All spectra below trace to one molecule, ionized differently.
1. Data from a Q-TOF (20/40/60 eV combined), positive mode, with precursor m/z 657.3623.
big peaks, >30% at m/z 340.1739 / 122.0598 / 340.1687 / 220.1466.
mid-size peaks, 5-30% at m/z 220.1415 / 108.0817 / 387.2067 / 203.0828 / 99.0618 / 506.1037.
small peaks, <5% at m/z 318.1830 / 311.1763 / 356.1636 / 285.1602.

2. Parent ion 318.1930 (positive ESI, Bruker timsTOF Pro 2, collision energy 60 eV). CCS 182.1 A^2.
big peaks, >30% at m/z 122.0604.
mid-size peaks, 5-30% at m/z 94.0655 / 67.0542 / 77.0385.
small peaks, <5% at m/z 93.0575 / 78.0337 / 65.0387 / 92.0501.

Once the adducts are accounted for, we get 317.1865 from 657.3623 as [2M+Na]+; 317.1857 from 318.1930 as [M+H]+.
Question: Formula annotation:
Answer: C16H23N5O2
Question: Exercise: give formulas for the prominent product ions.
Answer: from the [M+H]+ precursor, 122.0604 C7H8NO+, 94.0655 C6H8N+, 93.0575 C6H7N+, 77.0385 C6H5+, 67.0542 C5H7+
Question: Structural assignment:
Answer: CCc1nc(CN2CCN(C(=O)c3ccc(C)n3C)CC2)no1
Question: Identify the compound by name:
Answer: 1-(1,5-dimethyl-1H-pyrrole-2-carbonyl)-4-[(5-ethyl-1,2,4-oxadiazol-3-yl)methyl]piperazine
